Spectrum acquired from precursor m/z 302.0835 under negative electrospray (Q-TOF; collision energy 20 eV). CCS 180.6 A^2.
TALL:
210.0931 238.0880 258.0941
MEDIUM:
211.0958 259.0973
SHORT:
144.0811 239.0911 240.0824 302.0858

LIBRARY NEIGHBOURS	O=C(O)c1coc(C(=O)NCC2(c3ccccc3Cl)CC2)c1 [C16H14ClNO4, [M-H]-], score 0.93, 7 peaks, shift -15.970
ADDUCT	[M-H]-
NEUTRAL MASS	303.0907
FORMULA	C16H14FNO4
FRAGMENTS	258.0941 C15H13FNO2-; 240.0824 C15H11FNO-
GROUPS	carboxylic acid; amide; benzene ring; furan; aryl fluoride
SMILES	c1(C(=O)NCC2(c3ccccc3F)CC2)cc(C(=O)O)co1
